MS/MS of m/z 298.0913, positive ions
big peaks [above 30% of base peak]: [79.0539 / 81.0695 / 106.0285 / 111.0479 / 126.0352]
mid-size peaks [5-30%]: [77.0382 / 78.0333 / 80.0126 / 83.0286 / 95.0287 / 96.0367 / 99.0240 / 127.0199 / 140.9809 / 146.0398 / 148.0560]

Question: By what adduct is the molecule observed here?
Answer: [M+H]+
Question: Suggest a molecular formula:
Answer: C14H16FNO3S
Question: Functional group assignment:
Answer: amide, sulfone, benzene ring, aryl fluoride
Question: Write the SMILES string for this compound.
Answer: CS(=O)(=O)c1ccc(NC(=O)C2CC=CCC2)cc1F
Question: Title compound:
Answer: N-(3-fluoro-4-methanesulfonylphenyl)cyclohex-3-ene-1-carboxamide
Question: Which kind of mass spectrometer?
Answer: Bruker timsTOF Pro 2
Question: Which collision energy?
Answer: 60 eV
Question: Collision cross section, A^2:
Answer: 172.6
